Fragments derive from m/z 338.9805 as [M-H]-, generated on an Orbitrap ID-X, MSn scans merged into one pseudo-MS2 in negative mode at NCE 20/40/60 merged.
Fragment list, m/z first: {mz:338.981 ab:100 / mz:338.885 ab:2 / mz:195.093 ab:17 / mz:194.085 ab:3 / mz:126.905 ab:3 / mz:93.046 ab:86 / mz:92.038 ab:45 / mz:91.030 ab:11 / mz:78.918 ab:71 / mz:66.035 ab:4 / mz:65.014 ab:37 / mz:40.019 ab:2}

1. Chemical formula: C13H13BrN2O2S
2. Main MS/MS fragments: 93.046 C5H5N2-; 92.038 C5H4N2-; 91.030 C5H3N2-; 78.918 Br-
3. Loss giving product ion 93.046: C8H7BrO2S
4. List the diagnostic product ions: 78.918 = bromide
5. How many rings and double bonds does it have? 8
6. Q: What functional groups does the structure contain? sulfonamide, benzene ring, pyridine, aryl bromide
7. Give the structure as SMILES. Cc1cc(Br)c(S(=O)(=O)Nc2ccncc2)cc1C
